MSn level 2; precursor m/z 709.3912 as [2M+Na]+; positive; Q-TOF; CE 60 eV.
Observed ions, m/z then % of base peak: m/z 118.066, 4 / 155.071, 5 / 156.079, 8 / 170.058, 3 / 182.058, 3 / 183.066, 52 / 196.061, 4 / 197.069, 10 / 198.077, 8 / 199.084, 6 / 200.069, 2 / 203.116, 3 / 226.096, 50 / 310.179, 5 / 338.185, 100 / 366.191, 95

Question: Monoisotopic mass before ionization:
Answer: 343.2008
Question: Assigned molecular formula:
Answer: C18H25N5O2
Question: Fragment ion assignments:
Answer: 366.191 C18H25N5NaO2+; 198.077 C10H8N5+; 196.061 C10H6N5+; 170.058 C9H9NNaO+; 118.066 C8H8N+
Question: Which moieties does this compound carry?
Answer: amide, alcohol, benzene ring
Question: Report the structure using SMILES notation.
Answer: CN(Cc1nnn(CC(O)C2CCCCC2)n1)C(=O)c1ccccc1
